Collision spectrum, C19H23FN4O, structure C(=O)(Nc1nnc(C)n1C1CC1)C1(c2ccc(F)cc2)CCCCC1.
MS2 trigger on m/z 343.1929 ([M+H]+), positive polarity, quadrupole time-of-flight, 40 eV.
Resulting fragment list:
**abundant (30-100%)** 109.046
**less abundant (5-30%)** 139.099	177.108
**low abundance (0-5%)** 81.070	135.061
CCS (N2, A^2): 179.7
